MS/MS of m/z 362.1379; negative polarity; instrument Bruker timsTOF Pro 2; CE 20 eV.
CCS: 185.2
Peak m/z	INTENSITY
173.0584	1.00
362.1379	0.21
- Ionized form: [M-H]-
- Neutral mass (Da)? 363.1446
- Formula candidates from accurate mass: C20H20F3NO2 (+1.6 ppm), C10H18F5N7O2 (+2.7 ppm), C10H27ClFN7S2 (+2.7 ppm), C22H21NO4 (-5.2 ppm), C15H18F5N5 (-8.4 ppm); 80 CHNOPSFCl formulas within 10 ppm
- What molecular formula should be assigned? C20H20F3NO2
- RDB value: 10
- Groups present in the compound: amide, benzene ring, trifluoromethyl
- SMILES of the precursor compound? CC1COc2ccccc2C1NC(=O)Cc1cccc(CC(F)(F)F)c1
- Identity: N-(3-methyl-3,4-dihydro-2H-1-benzopyran-4-yl)-2-[3-(2,2,2-trifluoroethyl)phenyl]acetamide
